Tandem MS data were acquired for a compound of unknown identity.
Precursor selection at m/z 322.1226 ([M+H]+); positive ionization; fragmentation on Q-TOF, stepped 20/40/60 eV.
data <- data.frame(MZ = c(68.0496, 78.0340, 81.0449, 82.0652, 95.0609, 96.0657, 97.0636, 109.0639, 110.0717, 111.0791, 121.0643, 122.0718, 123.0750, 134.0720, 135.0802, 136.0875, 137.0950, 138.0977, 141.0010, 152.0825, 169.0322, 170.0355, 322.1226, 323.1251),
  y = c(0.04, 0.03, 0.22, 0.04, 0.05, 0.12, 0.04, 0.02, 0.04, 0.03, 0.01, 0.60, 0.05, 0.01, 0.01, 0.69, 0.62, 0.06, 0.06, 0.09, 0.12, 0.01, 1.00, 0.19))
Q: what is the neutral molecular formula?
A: C15H19N3O3S
Q: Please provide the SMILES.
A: CCOc1ccc(S(=O)(=O)Cc2nnc(C3CC3)n2C)cc1
